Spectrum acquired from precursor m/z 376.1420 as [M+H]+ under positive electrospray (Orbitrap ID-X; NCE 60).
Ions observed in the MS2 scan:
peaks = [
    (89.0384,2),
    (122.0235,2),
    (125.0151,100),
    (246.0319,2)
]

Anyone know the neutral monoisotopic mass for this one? 375.1350
Candidate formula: C19H22ClN3O3
Key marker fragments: 125.0151 = chlorobenzyl
Enter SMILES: CCN(CC(=O)N(C)C)C(=O)c1ccc(=O)n(Cc2ccccc2Cl)c1
